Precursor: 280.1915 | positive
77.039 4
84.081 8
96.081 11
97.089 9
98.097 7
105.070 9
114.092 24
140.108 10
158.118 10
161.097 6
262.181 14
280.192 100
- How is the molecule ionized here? [M+H]+
- Neutral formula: C16H25NO3
- From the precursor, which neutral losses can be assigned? H2O (water) to 262.181
- Annotated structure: Cc1cc(C)cc(OCC(O)CN2CCCC(O)C2)c1
- Compound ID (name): 1-[3-(3,5-dimethylphenoxy)-2-hydroxypropyl]piperidin-3-ol
- Instrument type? Bruker timsTOF Pro 2
- Collision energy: 20/40/60 eV combined
- CCS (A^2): 170.8
